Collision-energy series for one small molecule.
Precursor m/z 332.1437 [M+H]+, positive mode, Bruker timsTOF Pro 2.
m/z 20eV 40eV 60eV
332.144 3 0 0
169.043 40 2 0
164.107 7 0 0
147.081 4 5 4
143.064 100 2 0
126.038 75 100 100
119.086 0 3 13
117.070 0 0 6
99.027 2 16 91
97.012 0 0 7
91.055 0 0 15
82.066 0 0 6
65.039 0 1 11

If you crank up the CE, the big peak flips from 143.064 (C6H11N2S+) to 126.038 (C6H8NS+).
Label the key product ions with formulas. 169.043 C7H9N2OS+, 143.064 C6H11N2S+, 126.038 C6H8NS+, 119.086 C9H11+, 91.055 C7H7+, 65.039 C5H5+
Candidate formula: C17H21N3O2S
Proposed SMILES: CCc1cnc(CNC(=O)NC2COc3c(C)cccc3C2)s1
